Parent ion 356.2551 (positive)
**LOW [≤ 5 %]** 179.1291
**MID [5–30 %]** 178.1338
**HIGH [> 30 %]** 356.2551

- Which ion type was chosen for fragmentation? [M+H]+
- Candidate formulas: C15H34FN3O5 (-1.2 ppm), C19H29N7 (-1.7 ppm), C21H32F3N (-2.4 ppm), C16H30FN7O (-5.0 ppm); 9 CHNOPSFCl formulas within 5 ppm
- State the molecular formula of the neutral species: C19H29N7
- 2D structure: CCNc1cc(C)nc(N2CCN(c3ccc(C(C)(C)C)nn3)CC2)n1
- MS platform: Orbitrap ID-X
- Collision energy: 20% (normalized)
